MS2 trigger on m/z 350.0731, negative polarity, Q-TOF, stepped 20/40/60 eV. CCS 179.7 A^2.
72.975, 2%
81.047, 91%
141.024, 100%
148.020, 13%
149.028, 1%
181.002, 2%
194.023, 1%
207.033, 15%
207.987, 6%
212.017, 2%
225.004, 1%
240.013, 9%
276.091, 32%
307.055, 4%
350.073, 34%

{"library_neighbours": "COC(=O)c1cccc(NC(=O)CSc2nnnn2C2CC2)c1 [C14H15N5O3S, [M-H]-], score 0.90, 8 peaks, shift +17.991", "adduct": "[M-H]-", "formula": "C14H14FN5O3S", "fragments": "240.013 C10H7FNO3S-, 207.987 C9H3FNO2S-, 141.024 C4H5N4S-", "groups": "ester, amide, methoxy, thioether, benzene ring, aryl fluoride", "smiles": "COC(=O)c1cc(NC(=O)CSc2nnnn2C2CC2)ccc1F"}
